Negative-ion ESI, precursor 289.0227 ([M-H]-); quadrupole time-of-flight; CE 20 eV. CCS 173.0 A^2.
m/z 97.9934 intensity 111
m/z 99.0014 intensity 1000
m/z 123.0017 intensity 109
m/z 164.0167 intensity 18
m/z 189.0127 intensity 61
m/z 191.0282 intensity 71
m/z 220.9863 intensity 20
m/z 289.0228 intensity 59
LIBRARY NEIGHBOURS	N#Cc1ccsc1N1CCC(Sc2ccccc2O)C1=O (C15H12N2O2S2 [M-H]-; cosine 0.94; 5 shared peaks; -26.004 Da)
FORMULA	C12H10N4OS2
SMILES	N#Cc1ccsc1N1CCC(Sc2ncc[nH]2)C1=O
